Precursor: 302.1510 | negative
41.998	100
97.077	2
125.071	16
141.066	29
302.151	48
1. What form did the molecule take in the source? [M-H]-
2. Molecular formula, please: C16H21N3O3
3. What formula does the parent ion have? C16H20N3O3-
4. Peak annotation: 41.998 CNO-
5. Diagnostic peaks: 41.998 = cyanate
6. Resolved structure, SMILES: CCCCC(=O)Nc1nonc1-c1ccc(OCC)c(C)c1
7. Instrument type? Orbitrap ID-X
8. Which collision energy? 20% (normalized)
